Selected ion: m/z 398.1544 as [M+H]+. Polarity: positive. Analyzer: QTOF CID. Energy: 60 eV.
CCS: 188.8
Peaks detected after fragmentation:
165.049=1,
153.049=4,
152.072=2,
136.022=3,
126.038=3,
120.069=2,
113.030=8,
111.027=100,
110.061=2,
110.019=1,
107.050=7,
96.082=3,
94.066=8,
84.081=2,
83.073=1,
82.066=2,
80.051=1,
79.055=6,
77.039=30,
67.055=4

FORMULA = C21H23N3O3S
SMILES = Cc1ccc(Cc2noc(C3CCCN(C(=O)COc4ccccc4)C3)n2)s1
